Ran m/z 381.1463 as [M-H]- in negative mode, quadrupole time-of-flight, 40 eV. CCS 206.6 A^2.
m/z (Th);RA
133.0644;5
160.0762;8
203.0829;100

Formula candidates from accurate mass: C14H27F4O5P (+0.9 ppm), C22H18N6O (-1.7 ppm), C21H22N2O5 (+1.8 ppm), C15H23N6O4P (+4.5 ppm); 110 CHNOPSFCl formulas within 10 ppm
Elemental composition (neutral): C21H22N2O5
rdbe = 12
Substructure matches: carboxylic acid, amide, methoxy, benzene ring
Tentative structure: C(=O)(O)CC(NC(=O)c1ccc2c(c1)CCN2C(C)=O)c1ccc(OC)cc1
